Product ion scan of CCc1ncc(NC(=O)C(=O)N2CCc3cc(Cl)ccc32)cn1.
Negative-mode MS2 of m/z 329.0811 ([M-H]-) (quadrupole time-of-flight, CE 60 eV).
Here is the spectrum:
152.028 786 C8H7ClN-
150.012 999 C8H5ClN-
116.051 271 C8H6N-
